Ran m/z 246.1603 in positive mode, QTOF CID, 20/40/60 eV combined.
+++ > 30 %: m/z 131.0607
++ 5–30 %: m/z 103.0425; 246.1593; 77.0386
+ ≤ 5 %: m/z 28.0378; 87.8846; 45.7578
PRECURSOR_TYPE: [M+H]+. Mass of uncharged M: 245.1528. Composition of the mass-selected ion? C14H20N3O+. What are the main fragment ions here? 131.0607 C8H7N2+, 103.0425 C7H5N+, 77.0386 C6H5+. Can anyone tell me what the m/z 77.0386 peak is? C6H5+. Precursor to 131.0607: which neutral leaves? C6H13NO. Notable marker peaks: 77.0386 = phenyl. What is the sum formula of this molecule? C14H19N3O. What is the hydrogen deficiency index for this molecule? 7. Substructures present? amide, aniline nitrogen, nitrile, benzene ring. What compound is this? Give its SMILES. CCC(C)(C)NC(=O)CNc1ccc(C#N)cc1.
